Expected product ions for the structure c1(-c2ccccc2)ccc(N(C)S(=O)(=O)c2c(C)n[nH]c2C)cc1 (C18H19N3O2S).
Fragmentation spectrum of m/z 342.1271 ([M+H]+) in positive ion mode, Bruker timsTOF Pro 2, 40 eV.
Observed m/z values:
95.0605 11 C5H7N2+
96.0685 66 C5H8N2+
97.0760 35 C5H9N2+
144.0350 2
153.0702 3 C12H9+
154.0783 10 C12H10+
155.0847 6
161.0385 41
163.0360 2
165.0704 2 C13H9+
168.0810 4 C12H10N+
169.0888 11 C12H11N+
182.0969 93 C13H12N+
183.1044 100 C13H13N+
CCS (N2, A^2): 185.6
